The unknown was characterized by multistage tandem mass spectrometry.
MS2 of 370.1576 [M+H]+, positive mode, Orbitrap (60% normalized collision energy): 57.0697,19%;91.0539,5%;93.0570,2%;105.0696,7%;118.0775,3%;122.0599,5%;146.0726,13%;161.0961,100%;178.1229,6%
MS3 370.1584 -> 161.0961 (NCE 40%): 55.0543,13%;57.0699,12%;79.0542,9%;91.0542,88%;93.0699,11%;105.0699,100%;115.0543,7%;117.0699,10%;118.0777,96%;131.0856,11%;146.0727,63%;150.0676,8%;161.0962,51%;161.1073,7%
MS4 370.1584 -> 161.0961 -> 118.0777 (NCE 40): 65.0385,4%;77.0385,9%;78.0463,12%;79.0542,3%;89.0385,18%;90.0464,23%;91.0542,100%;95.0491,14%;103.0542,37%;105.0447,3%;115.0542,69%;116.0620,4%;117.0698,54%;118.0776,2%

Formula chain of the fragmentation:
C20H24N3O2S+ -(C9H11N3OS)-> C11H13O+ -(C2H3O)-> C9H10+
formula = C20H23N3O2S
class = N-phenylthioureas
name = Tenovin-1
smiles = CC(=O)Nc1ccc(NC(=S)NC(=O)c2ccc(C(C)(C)C)cc2)cc1
